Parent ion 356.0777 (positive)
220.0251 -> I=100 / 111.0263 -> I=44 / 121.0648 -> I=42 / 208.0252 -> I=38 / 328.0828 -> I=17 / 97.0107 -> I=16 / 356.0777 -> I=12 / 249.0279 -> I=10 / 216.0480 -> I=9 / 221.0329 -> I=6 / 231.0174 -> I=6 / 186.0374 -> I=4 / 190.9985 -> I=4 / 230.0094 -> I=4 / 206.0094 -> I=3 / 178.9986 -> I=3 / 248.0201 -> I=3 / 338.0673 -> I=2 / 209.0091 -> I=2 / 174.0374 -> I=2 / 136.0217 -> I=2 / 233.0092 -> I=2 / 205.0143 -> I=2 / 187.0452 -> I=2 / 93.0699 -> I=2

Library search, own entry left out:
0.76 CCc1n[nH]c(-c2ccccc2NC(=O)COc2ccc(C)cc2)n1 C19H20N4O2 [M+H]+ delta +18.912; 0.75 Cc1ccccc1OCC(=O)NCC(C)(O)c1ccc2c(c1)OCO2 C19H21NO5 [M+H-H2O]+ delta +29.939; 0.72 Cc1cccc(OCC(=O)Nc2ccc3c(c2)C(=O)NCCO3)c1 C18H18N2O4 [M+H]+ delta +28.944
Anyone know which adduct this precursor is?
[M+H-H2O]+
Composition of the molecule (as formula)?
C19H19NO3S2
Which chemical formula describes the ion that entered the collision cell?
C19H18NO2S2+
Fragment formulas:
328.0828 C18H18NOS2+, 249.0279 C12H11NOS2+, 221.0329 C11H11NS2+, 220.0251 C11H10NS2+, 208.0252 C10H10NS2+, 121.0648 C8H9O+, 111.0263 C6H7S+, 97.0107 C5H5S+
Resolved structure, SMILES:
O=C(COc1ccccc1C)NCC(O)(c1cccs1)c1cccs1
MS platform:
Orbitrap ID-X
Which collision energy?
NCE 20
